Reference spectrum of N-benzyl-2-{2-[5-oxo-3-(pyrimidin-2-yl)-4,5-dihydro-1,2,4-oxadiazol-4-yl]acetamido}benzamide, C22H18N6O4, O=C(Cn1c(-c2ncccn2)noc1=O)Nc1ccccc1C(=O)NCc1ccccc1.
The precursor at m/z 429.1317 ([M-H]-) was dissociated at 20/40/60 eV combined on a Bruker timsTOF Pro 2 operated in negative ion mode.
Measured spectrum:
strong (>30%): 429.132 [C22H17N6O4-] 225.104 [C14H13N2O-] 163.026 [C6H3N4O2-]
medium (5-30%): 280.110 92.051 [C6H6N-] 233.072 [C15H9N2O-] 251.083 [C15H11N2O2-] 235.088 [C15H11N2O-] 188.083 250.099
weak (<5%): 145.042 [C8H5N2O-] 303.125
